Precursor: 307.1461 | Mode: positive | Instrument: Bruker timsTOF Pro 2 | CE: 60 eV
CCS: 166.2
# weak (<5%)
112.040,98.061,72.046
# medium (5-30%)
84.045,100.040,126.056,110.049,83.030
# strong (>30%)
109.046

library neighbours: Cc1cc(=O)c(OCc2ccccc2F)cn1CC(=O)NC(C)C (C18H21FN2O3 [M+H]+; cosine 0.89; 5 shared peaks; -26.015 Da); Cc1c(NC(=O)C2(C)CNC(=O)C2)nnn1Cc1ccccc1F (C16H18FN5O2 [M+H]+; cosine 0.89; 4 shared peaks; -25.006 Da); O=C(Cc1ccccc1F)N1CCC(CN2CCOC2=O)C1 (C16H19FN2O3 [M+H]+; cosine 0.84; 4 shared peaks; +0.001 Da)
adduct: [M+H]+
candidate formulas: C13H20F2N2O4 (-0.9 ppm), C16H19FN2O3 (+2.8 ppm), C16H22N2O2S (-4.5 ppm); 34 CHNOPSFCl formulas within 10 ppm
formula: C16H19FN2O3
fragments: 109.046 C7H6F+; 100.040 C4H6NO2+; 84.045 C4H6NO+
smiles: O=C(CCN1C(=O)CCC1=O)NCCCc1cccc(F)c1
